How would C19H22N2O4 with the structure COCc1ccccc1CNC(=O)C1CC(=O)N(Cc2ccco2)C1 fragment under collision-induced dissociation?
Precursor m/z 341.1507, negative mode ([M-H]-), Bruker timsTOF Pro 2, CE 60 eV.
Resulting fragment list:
**intense** 98.0251 [C4H4NO2-]
**moderate** 84.0462 [C4H6NO-] 94.0397 116.0495 [C8H6N-]
CCS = 184.9
